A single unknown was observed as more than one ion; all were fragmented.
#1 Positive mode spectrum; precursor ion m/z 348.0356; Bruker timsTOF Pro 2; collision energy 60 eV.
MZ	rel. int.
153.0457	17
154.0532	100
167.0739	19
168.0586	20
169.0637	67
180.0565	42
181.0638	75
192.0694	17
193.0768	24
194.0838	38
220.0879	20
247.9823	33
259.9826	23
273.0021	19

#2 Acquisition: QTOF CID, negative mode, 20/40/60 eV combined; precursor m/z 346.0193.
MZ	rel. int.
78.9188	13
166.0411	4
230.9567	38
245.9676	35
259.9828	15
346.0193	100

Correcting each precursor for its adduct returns 347.0283 from 348.0356 as [M+H]+; 347.0266 from 346.0193 as [M-H]-.
Neutral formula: C15H14BrN3O2
Fragmentation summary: from the [M+H]+ precursor, 247.9823 C10H7BrN3+; 194.0838 C13H10N2+; 193.0768 C13H9N2+; 180.0565 C11H6N3+; 154.0532 C10H6N2+
Translate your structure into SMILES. N#Cc1cnc2c(Br)cccc2c1NCC1(O)CCOC1
